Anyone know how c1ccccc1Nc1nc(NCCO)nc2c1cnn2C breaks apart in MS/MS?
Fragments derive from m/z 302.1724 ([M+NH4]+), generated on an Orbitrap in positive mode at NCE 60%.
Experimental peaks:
strong (>30%): 70.0647 174.0770 [C8H8N5+] 188.0928 259.1295
medium (5-30%): 189.0879 [C8H9N6+] 215.1036 233.1141
